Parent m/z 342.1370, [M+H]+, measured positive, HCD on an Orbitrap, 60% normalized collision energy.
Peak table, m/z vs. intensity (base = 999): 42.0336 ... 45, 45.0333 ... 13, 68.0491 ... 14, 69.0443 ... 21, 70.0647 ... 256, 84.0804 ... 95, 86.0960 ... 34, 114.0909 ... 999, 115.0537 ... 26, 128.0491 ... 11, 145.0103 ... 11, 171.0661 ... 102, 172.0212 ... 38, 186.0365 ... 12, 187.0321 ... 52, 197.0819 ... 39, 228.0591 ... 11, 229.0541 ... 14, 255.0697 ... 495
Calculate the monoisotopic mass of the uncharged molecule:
341.1310
Proposed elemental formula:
C17H19N5OS
From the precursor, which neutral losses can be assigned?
C4H9NO (morpholine) to 255.0697
SMILES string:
c1ccc(-c2cc(SCCN3CCOCC3)n3ncnc3n2)cc1
